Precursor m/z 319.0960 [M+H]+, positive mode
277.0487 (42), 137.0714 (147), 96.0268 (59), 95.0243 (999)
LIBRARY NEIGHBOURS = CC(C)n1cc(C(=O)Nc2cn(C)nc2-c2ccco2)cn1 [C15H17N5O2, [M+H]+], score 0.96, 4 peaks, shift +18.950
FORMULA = C15H15ClN4O2
FRAGMENTS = 277.0487 C12H10ClN4O2+
SMILES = COc1c(Cl)cccc1-c1noc(-c2ccnn2C(C)C)n1
NAME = 3-(3-chloro-2-methoxyphenyl)-5-[1-(propan-2-yl)-1H-pyrazol-5-yl]-1,2,4-oxadiazole
INSTRUMENT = Bruker timsTOF Pro 2
COLLISION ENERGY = 20/40/60 eV combined
CCS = 176.4
